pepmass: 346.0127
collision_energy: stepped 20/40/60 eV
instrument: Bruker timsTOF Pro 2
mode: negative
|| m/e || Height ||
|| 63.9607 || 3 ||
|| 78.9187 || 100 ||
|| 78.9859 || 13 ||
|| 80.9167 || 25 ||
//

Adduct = [M-H]-
Formula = C13H18BrNO3S
Fragments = 78.9859 CH3O2S-, 78.9187 Br-
Name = N-[2-(2-bromophenyl)propan-2-yl]-3-methanesulfonylpropanamide
Smiles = CC(C)(NC(=O)CCS(C)(=O)=O)c1ccccc1Br
